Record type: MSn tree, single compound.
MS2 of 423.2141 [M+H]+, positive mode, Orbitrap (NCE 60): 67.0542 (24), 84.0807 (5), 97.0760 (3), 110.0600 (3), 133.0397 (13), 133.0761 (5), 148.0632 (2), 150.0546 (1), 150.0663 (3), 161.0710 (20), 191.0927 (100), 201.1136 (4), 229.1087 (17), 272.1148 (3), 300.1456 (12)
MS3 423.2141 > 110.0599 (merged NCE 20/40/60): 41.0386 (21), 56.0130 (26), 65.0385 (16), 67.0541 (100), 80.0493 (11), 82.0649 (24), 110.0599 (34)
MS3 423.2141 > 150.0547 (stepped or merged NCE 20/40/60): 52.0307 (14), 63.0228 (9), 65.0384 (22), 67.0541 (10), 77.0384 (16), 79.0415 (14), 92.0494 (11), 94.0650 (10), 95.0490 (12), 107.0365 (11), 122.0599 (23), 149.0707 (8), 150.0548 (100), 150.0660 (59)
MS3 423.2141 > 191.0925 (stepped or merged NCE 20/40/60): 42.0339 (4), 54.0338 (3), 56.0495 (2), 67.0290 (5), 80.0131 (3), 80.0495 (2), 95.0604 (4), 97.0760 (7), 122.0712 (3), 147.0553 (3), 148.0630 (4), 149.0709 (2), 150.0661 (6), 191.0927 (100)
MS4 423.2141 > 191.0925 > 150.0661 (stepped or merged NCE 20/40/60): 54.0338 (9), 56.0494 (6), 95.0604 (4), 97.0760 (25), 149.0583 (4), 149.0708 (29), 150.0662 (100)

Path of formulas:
C22H27N6O3+ -(C16H19N5O2)-> C6H8NO+
C22H27N6O3+ -(C14H19N5O)-> C8H8NO2+
C22H27N6O3+ -(C13H16N2O2)-> C9H11N4O+ -(C2H3N)-> C7H8N3O+
What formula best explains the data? C22H26N6O3
Can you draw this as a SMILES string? COc1ccccc1NC(=O)N1CCC(n2nc(-n3nc(C)cc3C)ccc2=O)CC1
